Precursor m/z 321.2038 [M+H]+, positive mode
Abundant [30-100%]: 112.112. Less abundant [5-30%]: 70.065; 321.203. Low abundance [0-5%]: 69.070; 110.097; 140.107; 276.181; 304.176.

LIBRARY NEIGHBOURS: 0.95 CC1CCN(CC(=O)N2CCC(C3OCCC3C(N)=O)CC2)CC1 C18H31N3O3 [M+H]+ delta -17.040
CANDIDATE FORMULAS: C17H27F3O2 (+0.7 ppm), C15H24N6O2 (+1.4 ppm), C14H28N2O6 (+5.6 ppm), C17H33ClOS (+7.7 ppm); 21 CHNOPSFCl formulas within 10 ppm
FORMULA: C15H24N6O2
NEUTRAL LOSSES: H3N (ammonia) to 304.176
RDBE: 7
SMILES: C1CN(CC(=O)N2Cc3nnc(C)n3CC2C(N)=O)CCC1C
NAME: 3-methyl-7-[2-(4-methylpiperidin-1-yl)acetyl]-5H,6H,7H,8H-[1,2,4]triazolo[4,3-a]pyrazine-6-carboxamide
INSTRUMENT: Bruker timsTOF Pro 2
COLLISION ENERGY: stepped 20/40/60 eV
CCS: 175.9
